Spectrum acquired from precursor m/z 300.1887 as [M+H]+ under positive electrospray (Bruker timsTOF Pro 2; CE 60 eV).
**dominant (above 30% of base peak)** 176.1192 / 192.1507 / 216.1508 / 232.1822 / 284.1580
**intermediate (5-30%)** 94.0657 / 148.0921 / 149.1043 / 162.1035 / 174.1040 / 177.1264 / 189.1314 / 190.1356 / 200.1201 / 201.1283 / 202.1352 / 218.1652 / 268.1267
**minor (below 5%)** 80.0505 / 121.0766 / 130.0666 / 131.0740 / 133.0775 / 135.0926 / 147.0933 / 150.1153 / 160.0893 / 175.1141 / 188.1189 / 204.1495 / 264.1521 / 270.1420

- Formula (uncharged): C15H23F2N3O
- What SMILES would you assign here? CC(C)c1cc(N2CCC(OC(F)F)C2)nc(C(C)C)n1
